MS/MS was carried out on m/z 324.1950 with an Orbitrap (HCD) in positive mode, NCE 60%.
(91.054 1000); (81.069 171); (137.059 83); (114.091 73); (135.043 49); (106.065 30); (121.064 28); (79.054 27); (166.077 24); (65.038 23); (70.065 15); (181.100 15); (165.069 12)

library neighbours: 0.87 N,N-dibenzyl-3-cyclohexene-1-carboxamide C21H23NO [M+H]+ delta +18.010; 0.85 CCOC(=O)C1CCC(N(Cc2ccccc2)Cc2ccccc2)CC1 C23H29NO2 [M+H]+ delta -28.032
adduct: [M+H]+
neutral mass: 323.1885
formula: C21H25NO2
groups: carboxylic acid; tertiary amine; benzene ring
smiles: O=C(O)C1CCC(N(Cc2ccccc2)Cc2ccccc2)CC1
